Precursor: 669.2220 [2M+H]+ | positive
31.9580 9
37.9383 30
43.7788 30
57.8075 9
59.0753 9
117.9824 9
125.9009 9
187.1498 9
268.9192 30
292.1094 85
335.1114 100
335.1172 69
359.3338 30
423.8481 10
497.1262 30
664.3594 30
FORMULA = C18H14N4O3
RDBE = 14
SMILES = Cc1cccc(-c2nnc(COc3cccc(-c4nnco4)c3)o2)c1
INSTRUMENT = Bruker timsTOF Pro 2
COLLISION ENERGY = 40 eV
CCS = 232.9
